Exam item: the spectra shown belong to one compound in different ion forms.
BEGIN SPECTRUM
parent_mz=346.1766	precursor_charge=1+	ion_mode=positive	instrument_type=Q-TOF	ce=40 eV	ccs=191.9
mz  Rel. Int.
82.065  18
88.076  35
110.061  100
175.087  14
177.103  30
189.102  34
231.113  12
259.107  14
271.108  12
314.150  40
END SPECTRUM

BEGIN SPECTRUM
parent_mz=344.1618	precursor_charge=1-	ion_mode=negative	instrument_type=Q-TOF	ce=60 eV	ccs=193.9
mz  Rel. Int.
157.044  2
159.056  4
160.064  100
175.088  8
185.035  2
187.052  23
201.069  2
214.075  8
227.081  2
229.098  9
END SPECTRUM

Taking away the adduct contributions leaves 345.1693 from 346.1766 as [M+H]+, 345.1691 from 344.1618 as [M-H]-.
Q: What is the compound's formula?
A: C18H23N3O4
Q: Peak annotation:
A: from the [M+H]+ precursor, 314.150 C17H20N3O3+, 189.102 C11H13N2O+, 177.103 C10H13N2O+, 110.061 C6H8NO+, 88.076 C4H10NO+
Q: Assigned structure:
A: COCCN1CC(C(=O)Nc2ccc3c(c2)CCC(=O)N3C)CC1=O
